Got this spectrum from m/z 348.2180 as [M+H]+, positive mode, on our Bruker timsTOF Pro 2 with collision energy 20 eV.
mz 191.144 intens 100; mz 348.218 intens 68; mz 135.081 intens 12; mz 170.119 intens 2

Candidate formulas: C21H25N5 (-0.8 ppm), C20H29NO4 (+3.1 ppm), C18H26FN5O (-4.1 ppm), C15H27F2N5O2 (-7.4 ppm), C13H26FN7O3 (+7.5 ppm); 21 CHNOPSFCl formulas within 10 ppm. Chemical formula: C20H29NO4. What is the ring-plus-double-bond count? 7. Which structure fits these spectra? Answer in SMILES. CC(C)COc1ccc(C(C)(C)C(=O)N2CCC(C(=O)O)CC2)cc1. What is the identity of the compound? 1-{2-methyl-2-[4-(2-methylpropoxy)phenyl]propanoyl}piperidine-4-carboxylic acid.
